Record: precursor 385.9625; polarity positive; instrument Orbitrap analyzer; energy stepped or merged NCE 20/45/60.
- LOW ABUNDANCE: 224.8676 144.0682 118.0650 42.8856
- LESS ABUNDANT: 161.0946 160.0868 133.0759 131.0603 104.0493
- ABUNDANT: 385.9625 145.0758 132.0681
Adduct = [M+H]+
Formula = C13H12BrN3O2S2
Groups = sulfonamide, pyridine, thiophene, aryl bromide
Smiles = O=S(=O)(NCCc1c[nH]c2ncccc12)c1ccc(Br)s1
Name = 5-BROMO-N-(2-{1H-PYRROLO[2,3-B]PYRIDIN-3-YL}ETHYL)THIOPHENE-2-SULFONAMIDE
